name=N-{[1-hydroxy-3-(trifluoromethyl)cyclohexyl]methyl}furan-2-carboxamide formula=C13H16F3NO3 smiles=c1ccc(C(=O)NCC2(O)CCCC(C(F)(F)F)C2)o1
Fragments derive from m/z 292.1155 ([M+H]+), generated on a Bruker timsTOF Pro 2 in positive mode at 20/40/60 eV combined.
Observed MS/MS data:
77.039, 4; 79.055, 5; 95.013, 100; 99.061, 3; 112.040, 24; 115.036, 10; 123.062, 14; 124.040, 9; 135.043, 5; 141.052, 4; 143.067, 13; 163.074, 22; 274.106, 99
